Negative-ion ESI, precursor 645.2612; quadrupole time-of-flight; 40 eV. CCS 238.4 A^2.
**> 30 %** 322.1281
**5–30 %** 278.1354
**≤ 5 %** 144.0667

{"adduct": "[2M-H]-", "formula": "C14H20F3NO4", "groups": "carboxylic acid; amide; methoxy; pyrrolidine; trifluoromethyl", "smiles": "COC1(C(=O)O)CCN(C(=O)C2CCCC(C(F)(F)F)C2)C1"}
